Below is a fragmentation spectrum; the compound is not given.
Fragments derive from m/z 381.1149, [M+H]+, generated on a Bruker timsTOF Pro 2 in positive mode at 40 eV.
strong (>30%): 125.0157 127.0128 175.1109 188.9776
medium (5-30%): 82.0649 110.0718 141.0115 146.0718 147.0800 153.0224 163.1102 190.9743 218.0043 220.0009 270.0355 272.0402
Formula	C17H21ClN4O2S
Groups	secondary amine, sulfonamide, benzene ring, piperidine, pyrazole, aryl chloride
Smiles	Cc1cccc(Cl)c1S(=O)(=O)N1CCC(n2ncc3c2CNC3)CC1
